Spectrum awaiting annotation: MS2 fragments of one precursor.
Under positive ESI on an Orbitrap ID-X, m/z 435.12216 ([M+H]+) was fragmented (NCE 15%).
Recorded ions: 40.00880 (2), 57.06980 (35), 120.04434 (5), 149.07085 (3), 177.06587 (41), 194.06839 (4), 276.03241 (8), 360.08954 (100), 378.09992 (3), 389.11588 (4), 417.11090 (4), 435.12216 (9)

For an [M+H]+ ion, the uncharged species has mass 435.12216 - 1.0073 = 434.1149 Da.
Within 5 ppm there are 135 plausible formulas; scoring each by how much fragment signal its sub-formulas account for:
C20H22N2O7S +0.3 ppm, 99%
C18H16F2N6O5 -0.3 ppm, 99%
C23H19ClN4O3 +0.7 ppm, 99%
Tie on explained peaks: C20H22N2O7S vs C18H16F2N6O5. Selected C20H22N2O7S at +0.3 ppm, RDBE 11.
Observed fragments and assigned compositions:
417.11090 C20H21N2O6S+, loss of water (H2O)
389.11588 C19H21N2O5S+, loss of formic acid (or H2O + CO) (CH2O2)
360.08954 C18H18NO5S+, loss of glycine (C2H5NO2)
276.03241 C13H10NO4S+, loss of C7H13NO3
194.06839 C9H10N2O3+, loss of C11H13O4S
177.06587 C9H9N2O2+, loss of C11H14O5S
149.07085 C8H9N2O+, loss of C12H14O6S
120.04434 C7H6NO+, loss of C13H17NO6S
57.06980 C4H9+, loss of C16H14N2O7S; butyl cation
Structural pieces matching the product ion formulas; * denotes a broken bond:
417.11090 *C(=O)CNC(=O)c1ccccc1NS(=O)(=O)c1ccc(OC(=O)C(C)(C)C)cc1
389.11588 *CNC(=O)c1ccccc1NS(=O)(=O)c1ccc(OC(=O)C(C)(C)C)cc1
360.08954 *C(=O)c1ccccc1NS(=O)(=O)c1ccc(OC(=O)C(C)(C)C)cc1
194.06839 *Nc1ccccc1C(=O)NCC(=O)O
The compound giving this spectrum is Sivelestat, C20H22N2O7S, SMILES CC(C)(C)C(=O)Oc1ccc(S(=O)(=O)Nc2ccccc2C(=O)NCC(=O)O)cc1.
Which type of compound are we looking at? Benzoic acids and derivatives
